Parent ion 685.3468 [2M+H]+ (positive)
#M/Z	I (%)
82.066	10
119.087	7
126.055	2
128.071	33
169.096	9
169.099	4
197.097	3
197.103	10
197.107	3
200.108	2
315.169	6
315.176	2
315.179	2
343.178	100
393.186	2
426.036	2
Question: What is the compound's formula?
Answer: C18H22N4O3
Question: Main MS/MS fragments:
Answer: 343.178 C18H23N4O3+; 197.103 C8H13N4O2+; 128.071 C6H10NO2+; 119.087 C9H11+; 82.066 C5H8N+
Question: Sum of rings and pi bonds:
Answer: 10
Question: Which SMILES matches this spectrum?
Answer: CCc1cccc(CC(=O)NC2CC(C(=O)O)CC2n2ccnn2)c1
Question: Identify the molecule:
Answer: (3R,4S)-3-[2-(3-ethylphenyl)acetamido]-4-(1H-1,2,3-triazol-1-yl)cyclopentane-1-carboxylic acid
Question: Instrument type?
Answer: Bruker timsTOF Pro 2
Question: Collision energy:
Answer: stepped 20/40/60 eV
Question: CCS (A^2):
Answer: 252.1
